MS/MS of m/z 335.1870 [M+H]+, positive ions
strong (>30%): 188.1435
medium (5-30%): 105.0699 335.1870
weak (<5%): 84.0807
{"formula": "C20H22N4O", "rdbe": "12", "name": "4-(5-{1-[(4-METHYLPHENYL)METHYL]PIPERIDIN-2-YL}-1,2,4-OXADIAZOL-3-YL)PYRIDINE", "smiles": "Cc1ccc(CN2CCCCC2c2nc(-c3ccncc3)no2)cc1", "instrument": "Orbitrap ID-X", "collision_energy": "NCE 20%"}
